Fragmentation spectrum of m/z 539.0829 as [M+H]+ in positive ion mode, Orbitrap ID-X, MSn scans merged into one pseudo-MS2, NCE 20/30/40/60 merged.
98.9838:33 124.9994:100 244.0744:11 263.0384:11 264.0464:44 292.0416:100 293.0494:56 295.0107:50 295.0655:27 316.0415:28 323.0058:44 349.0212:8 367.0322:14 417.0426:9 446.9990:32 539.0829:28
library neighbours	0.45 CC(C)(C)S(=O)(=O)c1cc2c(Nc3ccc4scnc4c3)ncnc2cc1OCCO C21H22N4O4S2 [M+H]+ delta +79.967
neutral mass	538.0746
formula	C21H23N4O7PS2
groups	sulfone, aniline nitrogen, phosphate, benzene ring, thiazole, pyrimidine
smiles	CC(C)(C)S(=O)(=O)c1cc2c(Nc3ccc4scnc4c3)ncnc2cc1OCCOP(=O)(O)O
